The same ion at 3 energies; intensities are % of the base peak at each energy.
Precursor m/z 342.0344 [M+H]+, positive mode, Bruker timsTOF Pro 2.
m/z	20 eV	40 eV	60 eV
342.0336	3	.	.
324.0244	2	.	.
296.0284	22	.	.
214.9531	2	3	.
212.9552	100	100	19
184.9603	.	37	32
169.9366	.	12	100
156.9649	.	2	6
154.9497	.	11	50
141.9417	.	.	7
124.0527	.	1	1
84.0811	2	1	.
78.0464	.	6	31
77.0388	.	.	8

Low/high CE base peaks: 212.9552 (C8H6BrO2+) / 169.9366 (C6H3BrO+).
Assigned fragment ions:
296.0284 C13H15BrNO2+, 212.9552 C8H6BrO2+, 184.9603 C7H6BrO+, 169.9366 C6H3BrO+, 154.9497 C6H4Br+, 78.0464 C6H6+
What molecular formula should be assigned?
C14H16BrNO4
In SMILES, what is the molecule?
COc1ccc(Br)c(C(=O)NC2(C(=O)O)CCCC2)c1
What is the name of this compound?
1-(2-bromo-5-methoxybenzamido)cyclopentane-1-carboxylic acid
